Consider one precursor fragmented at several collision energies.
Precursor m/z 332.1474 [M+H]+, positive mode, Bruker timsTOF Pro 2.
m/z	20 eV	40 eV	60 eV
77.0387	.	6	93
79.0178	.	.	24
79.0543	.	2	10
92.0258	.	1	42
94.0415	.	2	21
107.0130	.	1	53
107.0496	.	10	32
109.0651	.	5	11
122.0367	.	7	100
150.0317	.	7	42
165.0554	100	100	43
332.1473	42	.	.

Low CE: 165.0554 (C9H9O3+) most intense. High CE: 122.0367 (C7H6O2+) most intense.
1. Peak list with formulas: 165.0554 C9H9O3+, 122.0367 C7H6O2+, 109.0651 C7H9O+, 107.0496 C7H7O+, 94.0415 C6H6O+, 92.0258 C6H4O+, 79.0543 C6H7+, 79.0178 C5H3O+
2. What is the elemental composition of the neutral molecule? C16H20F3NO3
3. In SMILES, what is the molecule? COc1ccc(OC)c(C(=O)NC2CCCCC2C(F)(F)F)c1
